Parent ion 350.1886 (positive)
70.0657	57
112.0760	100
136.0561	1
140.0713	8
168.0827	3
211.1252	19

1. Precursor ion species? [M+H]+
2. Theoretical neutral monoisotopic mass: 349.1802
3. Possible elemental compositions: C9H26F2N7O3P (+3.0 ppm), C18H24FN3O3 (+3.3 ppm), C17H32ClNO2S (-8.3 ppm); 38 CHNOPSFCl formulas within 10 ppm
4. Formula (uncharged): C18H24FN3O3
5. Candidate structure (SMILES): c1c(F)ccc(N2CCN(C(=O)C3CCCN3C(C)=O)CC2)c1OC
6. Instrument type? Bruker timsTOF Pro 2
7. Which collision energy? 40 eV
